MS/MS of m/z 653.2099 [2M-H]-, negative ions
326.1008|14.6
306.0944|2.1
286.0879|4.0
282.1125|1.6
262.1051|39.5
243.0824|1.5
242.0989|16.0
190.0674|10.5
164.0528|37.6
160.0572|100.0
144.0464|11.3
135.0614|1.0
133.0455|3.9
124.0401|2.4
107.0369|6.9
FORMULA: C16H16F3NO3
FRAGMENTS: 262.1051 C15H14F2NO-, 164.0528 C6H8F2NO2-, 160.0572 C10H7FN-
GROUPS: carboxylic acid, amide, benzene ring, pyrrolidine, aryl fluoride
SMILES: O=C(O)C1CN(C(=O)C2CCc3cc(F)ccc32)CC1C(F)F
INSTRUMENT: Bruker timsTOF Pro 2
COLLISION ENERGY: 60 eV
CCS: 240.3
